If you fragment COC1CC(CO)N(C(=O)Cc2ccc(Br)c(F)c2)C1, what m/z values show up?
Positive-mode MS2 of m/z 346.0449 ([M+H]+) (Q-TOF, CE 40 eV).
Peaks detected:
(80.0500;4) [C5H6N+] (82.0657;32) [C5H8N+]
(100.0762;19) [C5H10NO+] (108.0377;2) [C7H5F+]
(114.0919;31) [C6H12NO+] (132.1028;28) [C6H14NO2+]
(186.9563;100) [C7H5BrF+] (328.0347;11) [C14H16BrFNO2+]
Collision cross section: 169.3
